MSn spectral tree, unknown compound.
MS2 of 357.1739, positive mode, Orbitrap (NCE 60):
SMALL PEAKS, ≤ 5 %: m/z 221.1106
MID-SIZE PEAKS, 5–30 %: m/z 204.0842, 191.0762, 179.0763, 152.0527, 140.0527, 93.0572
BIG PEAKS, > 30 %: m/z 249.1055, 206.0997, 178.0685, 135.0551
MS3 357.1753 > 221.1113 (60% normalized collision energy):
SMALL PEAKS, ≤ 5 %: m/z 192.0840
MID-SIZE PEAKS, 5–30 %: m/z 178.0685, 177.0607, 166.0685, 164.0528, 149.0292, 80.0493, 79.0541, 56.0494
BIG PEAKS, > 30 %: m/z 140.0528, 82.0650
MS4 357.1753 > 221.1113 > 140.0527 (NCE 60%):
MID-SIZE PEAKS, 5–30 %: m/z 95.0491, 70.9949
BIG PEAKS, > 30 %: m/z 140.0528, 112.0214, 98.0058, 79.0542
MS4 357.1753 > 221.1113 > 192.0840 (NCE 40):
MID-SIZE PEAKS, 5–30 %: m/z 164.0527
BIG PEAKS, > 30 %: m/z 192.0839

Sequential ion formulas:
C19H25N4OS+ -(C7H8N2O)-> C12H17N2S+ -(C5H7N)-> C7H10NS+
C19H25N4OS+ -(C7H8N2O)-> C12H17N2S+ -(CH3N)-> C11H14NS+
1. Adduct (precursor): [M+H]+
2. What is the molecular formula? C19H24N4OS
3. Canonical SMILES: O=C(NCc1ccncc1)N1CCC(c2nc3c(s2)CCCC3)CC1
